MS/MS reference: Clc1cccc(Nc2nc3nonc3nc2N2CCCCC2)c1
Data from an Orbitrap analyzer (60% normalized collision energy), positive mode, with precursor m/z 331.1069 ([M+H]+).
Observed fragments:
strong (>30%): 84.080 [C5H10N+] 139.039
medium (5-30%): 244.038 125.015 [C7H6Cl+]
